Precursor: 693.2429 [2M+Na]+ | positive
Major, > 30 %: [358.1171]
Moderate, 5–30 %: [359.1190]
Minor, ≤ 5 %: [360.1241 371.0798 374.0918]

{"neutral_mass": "335.1270", "formula": "C19H17N3O3", "fragments": "358.1171 C19H17N3NaO3+", "rdbe": "13", "instrument": "Bruker timsTOF Pro 2", "collision_energy": "40 eV", "ccs": "254.1"}
